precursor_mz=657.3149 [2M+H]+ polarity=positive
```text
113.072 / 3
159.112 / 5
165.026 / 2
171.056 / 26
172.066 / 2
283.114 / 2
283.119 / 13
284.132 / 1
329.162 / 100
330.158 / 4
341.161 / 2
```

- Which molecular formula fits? C17H20N4O3
- Count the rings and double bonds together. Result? 10
- Please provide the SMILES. CCOC(=O)N1CCN(C(=O)c2cc(-c3ccccc3)[nH]n2)CC1
- Which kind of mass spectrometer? Bruker timsTOF Pro 2
- Which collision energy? 40 eV
- CCS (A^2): 269.7
